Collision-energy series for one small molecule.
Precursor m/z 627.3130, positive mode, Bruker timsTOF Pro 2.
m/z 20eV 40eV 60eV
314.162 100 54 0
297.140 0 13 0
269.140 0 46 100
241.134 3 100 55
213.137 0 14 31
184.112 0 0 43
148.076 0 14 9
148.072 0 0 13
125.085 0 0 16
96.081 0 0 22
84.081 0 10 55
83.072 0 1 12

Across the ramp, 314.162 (C16H20N5O2+) is the base peak at the low end and 269.140 (C15H17N4O+) at the high end.
Question: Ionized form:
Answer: [2M+H]+
Question: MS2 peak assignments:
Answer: 314.162 C16H20N5O2+, 269.140 C15H17N4O+, 96.081 C6H10N+, 84.081 C5H10N+, 83.072 C5H9N+
Question: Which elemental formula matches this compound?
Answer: C16H19N5O2
Question: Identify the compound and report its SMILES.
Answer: NC(=O)C1(NC(=O)Cn2cc(-c3ccccc3)nn2)CCCC1
